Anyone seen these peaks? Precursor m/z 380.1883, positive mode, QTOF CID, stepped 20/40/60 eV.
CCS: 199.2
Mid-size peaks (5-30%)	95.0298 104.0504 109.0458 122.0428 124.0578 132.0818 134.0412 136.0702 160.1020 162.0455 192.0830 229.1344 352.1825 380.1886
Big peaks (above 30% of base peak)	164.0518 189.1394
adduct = [M+H]+
precursor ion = C21H23FN5O+
fragments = 109.0458 C7H6F+; 95.0298 C6H4F+
formula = C21H22FN5O
smiles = C(C)C1CN(c2ccccc2)CCN1C(=O)c1cn(-c2ccc(F)cc2)nn1
name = 2-ethyl-1-[1-(4-fluorophenyl)-1H-1,2,3-triazole-4-carbonyl]-4-phenylpiperazine
